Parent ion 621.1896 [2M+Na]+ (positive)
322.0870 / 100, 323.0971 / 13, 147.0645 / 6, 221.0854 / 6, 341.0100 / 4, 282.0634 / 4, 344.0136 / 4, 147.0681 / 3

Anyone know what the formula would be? C12H12F3N5O. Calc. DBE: 8. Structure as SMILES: C(F)(F)(F)c1cccc(C(CC)C(=O)Nc2nnn[nH]2)c1. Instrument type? Bruker timsTOF Pro 2. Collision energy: 20/40/60 eV combined. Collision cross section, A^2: 236.8.
